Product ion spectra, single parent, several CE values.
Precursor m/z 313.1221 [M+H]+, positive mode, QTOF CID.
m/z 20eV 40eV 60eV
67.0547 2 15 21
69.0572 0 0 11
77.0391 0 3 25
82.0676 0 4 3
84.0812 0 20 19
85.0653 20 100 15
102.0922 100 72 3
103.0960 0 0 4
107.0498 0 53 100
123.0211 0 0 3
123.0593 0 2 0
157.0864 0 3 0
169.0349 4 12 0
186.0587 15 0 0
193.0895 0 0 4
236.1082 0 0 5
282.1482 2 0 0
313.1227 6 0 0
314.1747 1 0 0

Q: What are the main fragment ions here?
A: 186.0587 C8H12NO2S+; 102.0922 C5H12NO+; 85.0653 C5H9O+; 84.0812 C5H10N+; 77.0391 C6H5+; 69.0572 C4H7N+; 67.0547 C5H7+
Q: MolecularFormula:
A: C14H20N2O4S
Q: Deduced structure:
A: CS(=O)(=O)c1ccc(CNC(=O)NCC2CCCO2)cc1
